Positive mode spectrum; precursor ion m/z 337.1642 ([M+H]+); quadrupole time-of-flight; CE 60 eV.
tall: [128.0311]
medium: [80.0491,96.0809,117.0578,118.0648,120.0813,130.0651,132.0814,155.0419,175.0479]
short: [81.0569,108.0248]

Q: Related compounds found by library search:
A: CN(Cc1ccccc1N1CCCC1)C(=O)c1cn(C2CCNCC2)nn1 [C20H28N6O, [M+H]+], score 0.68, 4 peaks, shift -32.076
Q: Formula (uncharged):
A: C17H19F3N4
Q: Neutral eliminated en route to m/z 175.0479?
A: C10H14N2
Q: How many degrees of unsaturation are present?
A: 9
Q: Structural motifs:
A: tertiary amine, pyridine, pyrrolidine, trifluoromethyl
Q: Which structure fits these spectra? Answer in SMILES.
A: CN1CCC(CNc2ncccc2C(F)(F)F)C1c1cccnc1
